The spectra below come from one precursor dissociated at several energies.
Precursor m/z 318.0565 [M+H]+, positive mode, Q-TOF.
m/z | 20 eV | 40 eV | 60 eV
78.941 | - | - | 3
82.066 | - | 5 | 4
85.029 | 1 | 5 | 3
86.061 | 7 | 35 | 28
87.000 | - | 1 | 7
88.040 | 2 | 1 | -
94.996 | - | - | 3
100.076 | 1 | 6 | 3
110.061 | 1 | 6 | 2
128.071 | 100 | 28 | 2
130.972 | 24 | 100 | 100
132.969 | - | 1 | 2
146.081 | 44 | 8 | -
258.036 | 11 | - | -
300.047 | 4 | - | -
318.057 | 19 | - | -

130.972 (C5H4ClS+) becomes the base peak at high energy, while 128.071 (C6H10NO2+) holds that role at low energy.
Fragment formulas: 258.036 C11H13ClNO2S+, 146.081 C6H12NO3+, 130.972 C5H4ClS+, 128.071 C6H10NO2+, 86.061 C4H8NO+
Formula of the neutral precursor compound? C13H16ClNO4S
Molecular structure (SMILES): O=C(O)CC1CN(C(=O)CCc2ccc(Cl)s2)CCO1
